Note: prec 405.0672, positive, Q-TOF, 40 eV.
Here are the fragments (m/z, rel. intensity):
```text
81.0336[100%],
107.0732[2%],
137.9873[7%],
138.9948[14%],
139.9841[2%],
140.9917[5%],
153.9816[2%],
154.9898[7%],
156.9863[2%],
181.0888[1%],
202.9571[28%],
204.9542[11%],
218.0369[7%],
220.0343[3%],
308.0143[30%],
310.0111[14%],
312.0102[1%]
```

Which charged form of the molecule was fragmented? [M+H]+
Neutral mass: 404.0598
Annotated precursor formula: C19H18ClN2O4S+
What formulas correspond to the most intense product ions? 308.0143 C14H11ClNO3S+, 218.0369 C12H9ClNO+, 202.9571 C7H4ClO3S+, 138.9948 C7H4ClO+, 81.0336 C5H5O+
Deduce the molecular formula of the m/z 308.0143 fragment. C14H11ClNO3S+
What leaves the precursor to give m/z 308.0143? C5H7NO
Suggest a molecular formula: C19H17ClN2O4S
How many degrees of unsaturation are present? 12
What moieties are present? amide; aniline nitrogen; sulfonamide; benzene ring; furan; aryl chloride
Deduced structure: c1(S(=O)(=O)N(C)c2ccccc2)ccc(Cl)c(C(=O)NCc2ccco2)c1
